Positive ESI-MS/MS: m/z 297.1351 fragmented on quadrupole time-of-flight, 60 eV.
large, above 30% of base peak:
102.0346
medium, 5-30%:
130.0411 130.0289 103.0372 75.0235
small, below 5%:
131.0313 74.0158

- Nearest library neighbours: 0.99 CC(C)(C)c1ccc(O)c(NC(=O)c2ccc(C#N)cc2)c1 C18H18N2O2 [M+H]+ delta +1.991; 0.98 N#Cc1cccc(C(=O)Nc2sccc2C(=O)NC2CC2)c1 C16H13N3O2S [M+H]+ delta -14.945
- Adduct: [M+H]+
- Computed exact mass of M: 296.1273
- Formula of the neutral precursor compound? C16H16N4O2
- Product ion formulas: 130.0289 C8H4NO+, 102.0346 C7H4N+, 75.0235 C6H3+
- Give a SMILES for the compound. N#Cc1ccc(C(=O)N2CCCCCC2c2ncon2)cc1
